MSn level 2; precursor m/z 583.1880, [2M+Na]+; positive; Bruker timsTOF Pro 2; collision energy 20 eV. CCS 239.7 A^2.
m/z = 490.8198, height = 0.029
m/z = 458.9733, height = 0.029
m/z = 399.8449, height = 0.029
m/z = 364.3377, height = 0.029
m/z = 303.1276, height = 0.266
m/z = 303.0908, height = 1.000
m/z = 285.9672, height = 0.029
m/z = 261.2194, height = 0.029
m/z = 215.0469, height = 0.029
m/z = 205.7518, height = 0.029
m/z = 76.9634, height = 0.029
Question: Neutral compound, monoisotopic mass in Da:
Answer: 280.0994
Question: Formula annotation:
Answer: C12H16N4O2S
Question: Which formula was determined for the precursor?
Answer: C24H32N8NaO4S2+
